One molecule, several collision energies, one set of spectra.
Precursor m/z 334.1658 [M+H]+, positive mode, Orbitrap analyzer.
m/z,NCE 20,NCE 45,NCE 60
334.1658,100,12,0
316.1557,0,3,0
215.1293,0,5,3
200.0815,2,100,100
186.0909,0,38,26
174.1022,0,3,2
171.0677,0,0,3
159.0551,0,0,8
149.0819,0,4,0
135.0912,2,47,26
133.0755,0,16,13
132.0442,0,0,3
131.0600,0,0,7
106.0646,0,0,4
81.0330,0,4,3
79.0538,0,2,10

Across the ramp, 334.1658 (C19H20N5O+) is the base peak at the low end and 200.0815 (C11H10N3O+) at the high end.
FRAGMENTS	200.0815 C11H10N3O+; 135.0912 C8H11N2+; 133.0755 C8H9N2+; 79.0538 C6H7+
FORMULA	C19H19N5O
SMILES	N(C(=O)c1ncnc2c1CCCC2)c1cc(C)nn1-c1ccccc1
